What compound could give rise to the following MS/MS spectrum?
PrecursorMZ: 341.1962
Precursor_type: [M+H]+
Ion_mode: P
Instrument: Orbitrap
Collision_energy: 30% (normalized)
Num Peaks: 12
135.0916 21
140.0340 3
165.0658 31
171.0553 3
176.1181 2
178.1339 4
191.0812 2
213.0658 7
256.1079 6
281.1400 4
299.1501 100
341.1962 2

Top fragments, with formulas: 299.1501 C16H19N4O2+; 165.0658 C8H9N2O2+; 135.0916 C8H11N2+. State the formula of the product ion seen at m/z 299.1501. C16H19N4O2+. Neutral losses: C3H6 (propene) to 299.1501. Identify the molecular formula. C19H24N4O2. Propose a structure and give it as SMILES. Cc1ccnc(N2CCN(C(=O)c3cccc(OC(C)C)n3)CC2)c1.
